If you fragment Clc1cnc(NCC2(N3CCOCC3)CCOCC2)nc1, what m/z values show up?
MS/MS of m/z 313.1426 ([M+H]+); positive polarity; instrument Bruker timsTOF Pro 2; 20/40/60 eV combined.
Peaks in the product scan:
[226.0753, 100] / [313.1436, 39] / [130.0177, 28] / [88.0766, 22] / [97.0659, 21] / [142.0177, 10] / [196.0647, 5] / [208.0643, 5] / [180.0333, 5] / [112.9908, 3] / [79.0551, 3] / [103.0066, 2] / [77.0398, 2] / [184.1342, 2]
